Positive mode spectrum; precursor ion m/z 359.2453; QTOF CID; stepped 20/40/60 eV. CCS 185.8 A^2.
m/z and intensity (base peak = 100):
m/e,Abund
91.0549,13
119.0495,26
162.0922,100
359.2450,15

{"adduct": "[M+H]+", "formula": "C20H30N4O2", "smiles": "C1CN(C2CCCCNC2=O)CCN1C(=O)c1ccccc1CN(C)C"}
